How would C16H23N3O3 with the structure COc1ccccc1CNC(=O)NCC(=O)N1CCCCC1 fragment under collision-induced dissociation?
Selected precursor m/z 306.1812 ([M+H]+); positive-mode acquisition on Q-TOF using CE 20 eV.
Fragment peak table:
strong (>30%): 143.119 [C7H15N2O+]
medium (5-30%): 121.066 [C8H9O+] 169.098 [C8H13N2O2+] 221.093 [C11H13N2O3+] 86.098 [C5H12N+]
